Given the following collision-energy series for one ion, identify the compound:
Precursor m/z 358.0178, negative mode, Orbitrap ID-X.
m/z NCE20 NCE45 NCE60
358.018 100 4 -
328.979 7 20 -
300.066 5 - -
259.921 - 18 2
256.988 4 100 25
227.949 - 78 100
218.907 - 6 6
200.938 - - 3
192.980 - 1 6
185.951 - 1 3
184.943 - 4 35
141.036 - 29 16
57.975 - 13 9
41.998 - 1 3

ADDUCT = [M-H]-
FORMULA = C14H15Cl2N3O2S
SMILES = CCOc1c(Cl)cc(C(=O)Nc2nnc(C(C)C)s2)cc1Cl
